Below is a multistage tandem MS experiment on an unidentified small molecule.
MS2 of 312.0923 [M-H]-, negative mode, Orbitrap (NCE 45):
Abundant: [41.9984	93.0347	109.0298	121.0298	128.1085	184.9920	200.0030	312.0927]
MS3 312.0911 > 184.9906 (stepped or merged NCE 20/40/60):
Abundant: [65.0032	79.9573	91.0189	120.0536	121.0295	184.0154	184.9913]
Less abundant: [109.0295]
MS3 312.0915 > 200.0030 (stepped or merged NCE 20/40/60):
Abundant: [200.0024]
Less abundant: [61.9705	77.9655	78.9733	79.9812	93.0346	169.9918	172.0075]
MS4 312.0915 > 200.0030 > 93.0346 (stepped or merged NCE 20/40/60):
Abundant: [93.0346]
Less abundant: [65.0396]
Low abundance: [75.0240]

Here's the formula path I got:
C14H18NO5S- -(C7H13NO)-> C7H5O4S-
C14H18NO5S- -(C7H12O)-> C7H6NO4S- -(CHNO3S)-> C6H5O-
Q: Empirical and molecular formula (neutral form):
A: C14H19NO5S
Q: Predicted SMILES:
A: CC(C)C(C)CC(=O)NS(=O)(=O)c1ccc2c(c1)OCO2
